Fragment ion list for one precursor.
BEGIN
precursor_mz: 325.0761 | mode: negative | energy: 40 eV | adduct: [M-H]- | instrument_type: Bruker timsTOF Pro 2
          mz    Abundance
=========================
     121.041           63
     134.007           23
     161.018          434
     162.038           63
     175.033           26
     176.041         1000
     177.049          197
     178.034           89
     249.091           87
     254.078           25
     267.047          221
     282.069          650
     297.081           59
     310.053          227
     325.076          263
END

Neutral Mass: 326.0837
Precursor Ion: C16H13N4O2S-
Formula: C16H14N4O2S
Rdbe: 12
Groups: amide; benzene ring; pyridine; thiazole
Smiles: CCc1ccc2nc(NC(=O)c3ccc(C(N)=O)cn3)sc2c1
